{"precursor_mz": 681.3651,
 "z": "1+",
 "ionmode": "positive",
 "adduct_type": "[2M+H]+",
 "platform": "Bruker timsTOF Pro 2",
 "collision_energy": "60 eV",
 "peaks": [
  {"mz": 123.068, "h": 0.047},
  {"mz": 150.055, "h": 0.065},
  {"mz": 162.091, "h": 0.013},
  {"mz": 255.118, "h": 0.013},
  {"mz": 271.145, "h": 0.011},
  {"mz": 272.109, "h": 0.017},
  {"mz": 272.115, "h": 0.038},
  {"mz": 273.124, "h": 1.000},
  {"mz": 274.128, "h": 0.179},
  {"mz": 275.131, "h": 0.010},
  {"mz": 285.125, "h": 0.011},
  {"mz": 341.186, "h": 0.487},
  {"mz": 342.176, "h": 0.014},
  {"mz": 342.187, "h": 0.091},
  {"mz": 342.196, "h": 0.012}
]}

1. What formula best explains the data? C20H24N2O3
2. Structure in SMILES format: CCc1cc(C(=O)N(c2ccc(OC)cc2)C(C)C2CC2)cc(=O)[nH]1
3. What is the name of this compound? N-(1-cyclopropylethyl)-6-ethyl-N-(4-methoxyphenyl)-2-oxo-1,2-dihydropyridine-4-carboxamide
